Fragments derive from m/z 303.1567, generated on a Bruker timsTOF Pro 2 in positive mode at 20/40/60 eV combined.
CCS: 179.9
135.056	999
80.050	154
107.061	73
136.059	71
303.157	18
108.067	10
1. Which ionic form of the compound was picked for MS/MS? [M+H]+
2. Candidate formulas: C14H18N6O2 (+1.0 ppm), C19H23FS (-3.4 ppm), C7H23FN8S2 (+7.6 ppm), C9H24FN4O4P (-8.3 ppm), C12H17F3N6 (+9.1 ppm); 30 CHNOPSFCl formulas within 10 ppm
3. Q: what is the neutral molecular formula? C14H18N6O2
4. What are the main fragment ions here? 135.056 C7H7N2O+, 107.061 C6H7N2+, 80.050 C5H6N+
5. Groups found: amide, pyridine, piperidine
6. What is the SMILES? CNc1ccc(C(=O)N2CCCCC2c2nc(=O)[nH][nH]2)cn1
